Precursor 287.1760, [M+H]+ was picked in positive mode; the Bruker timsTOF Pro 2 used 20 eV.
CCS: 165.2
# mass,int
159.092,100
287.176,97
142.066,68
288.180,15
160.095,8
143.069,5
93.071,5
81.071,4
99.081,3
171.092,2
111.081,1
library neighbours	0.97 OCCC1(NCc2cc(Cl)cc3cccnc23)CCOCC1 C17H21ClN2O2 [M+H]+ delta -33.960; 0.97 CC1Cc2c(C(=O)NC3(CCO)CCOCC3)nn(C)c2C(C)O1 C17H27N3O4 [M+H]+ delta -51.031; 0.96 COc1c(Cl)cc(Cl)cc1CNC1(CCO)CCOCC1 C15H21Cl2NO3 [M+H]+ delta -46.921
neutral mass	286.1681
candidate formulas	C10H22N8S (-0.3 ppm), C8H24FN6O2P (+1.7 ppm), C17H22N2O2 (+2.1 ppm), C10H19FN8O (+7.5 ppm), C14H26N2O2S (-9.7 ppm); 16 CHNOPSFCl formulas within 10 ppm
formula	C17H22N2O2
fragments	159.092 C10H11N2+, 142.066 C10H8N+, 93.071 C7H9+, 81.071 C6H9+
rdbe	8
groups	alcohol, secondary amine, benzene ring, pyridine
smiles	OCCC1(NCc2cccc3cccnc23)CCOCC1
